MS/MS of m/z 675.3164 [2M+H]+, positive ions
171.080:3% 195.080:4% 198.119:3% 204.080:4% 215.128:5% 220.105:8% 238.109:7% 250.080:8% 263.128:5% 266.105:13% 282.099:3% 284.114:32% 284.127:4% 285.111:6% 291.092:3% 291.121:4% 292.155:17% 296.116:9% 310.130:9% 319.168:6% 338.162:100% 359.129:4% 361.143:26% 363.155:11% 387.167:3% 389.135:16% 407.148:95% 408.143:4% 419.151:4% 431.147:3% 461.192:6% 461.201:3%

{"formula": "C18H19N5O2", "precursor_ion": "C36H39N10O4+", "smiles": "n1c(C=Cc2cnn(C3CCC3)c2)cc(C(=O)O)c2c(C)nn(C)c12", "instrument": "Bruker timsTOF Pro 2", "collision_energy": "60 eV", "ccs": "267.4"}
